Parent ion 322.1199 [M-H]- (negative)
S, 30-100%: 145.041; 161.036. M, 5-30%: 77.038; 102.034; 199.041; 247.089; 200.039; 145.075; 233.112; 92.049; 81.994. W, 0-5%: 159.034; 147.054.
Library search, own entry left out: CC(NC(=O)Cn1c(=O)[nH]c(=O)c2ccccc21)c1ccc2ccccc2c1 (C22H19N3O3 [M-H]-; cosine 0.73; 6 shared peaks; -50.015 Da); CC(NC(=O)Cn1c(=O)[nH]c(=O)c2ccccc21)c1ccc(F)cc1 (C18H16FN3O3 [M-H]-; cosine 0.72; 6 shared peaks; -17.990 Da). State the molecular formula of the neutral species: C18H17N3O3. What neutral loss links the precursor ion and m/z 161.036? C10H11NO. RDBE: 12. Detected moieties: amide; benzene ring; pyrimidine. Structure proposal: Cc1ccc(CNC(=O)Cn2c(=O)[nH]c(=O)c3ccccc32)cc1. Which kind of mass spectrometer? Bruker timsTOF Pro 2. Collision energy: 60 eV. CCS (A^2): 248.8.
